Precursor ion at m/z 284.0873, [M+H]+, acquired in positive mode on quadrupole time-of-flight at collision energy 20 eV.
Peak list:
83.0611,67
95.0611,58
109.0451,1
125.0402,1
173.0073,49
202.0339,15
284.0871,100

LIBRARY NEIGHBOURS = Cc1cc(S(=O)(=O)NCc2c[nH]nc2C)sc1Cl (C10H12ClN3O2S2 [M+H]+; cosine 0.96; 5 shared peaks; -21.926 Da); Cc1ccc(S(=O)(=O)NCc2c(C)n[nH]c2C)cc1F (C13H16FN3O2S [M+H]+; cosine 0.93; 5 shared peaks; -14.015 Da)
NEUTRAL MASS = 283.0791
CANDIDATE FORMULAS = C10H8F3N7 (+2.5 ppm), C12H14FN3O2S (+3.3 ppm), C9H13ClF3N5 (-4.0 ppm), C13H15FNO3P (+9.4 ppm); 33 CHNOPSFCl formulas within 10 ppm
FORMULA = C12H14FN3O2S
PRECURSOR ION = C12H15FN3O2S+
FRAGMENTS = 202.0339 C8H9FNO2S+; 173.0073 C7H6FO2S+; 83.0611 C4H7N2+
GROUPS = sulfonamide, benzene ring, pyrazole, aryl fluoride
NAME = 2-fluoro-4-methyl-N-[(1-methyl-1H-pyrazol-4-yl)methyl]benzene-1-sulfonamide
SMILES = Cc1ccc(S(=O)(=O)NCc2cnn(C)c2)c(F)c1
